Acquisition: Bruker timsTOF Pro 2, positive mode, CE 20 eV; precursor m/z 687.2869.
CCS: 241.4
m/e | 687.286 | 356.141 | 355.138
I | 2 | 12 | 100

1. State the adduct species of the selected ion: [2M+Na]+
2. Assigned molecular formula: C16H20N4O4
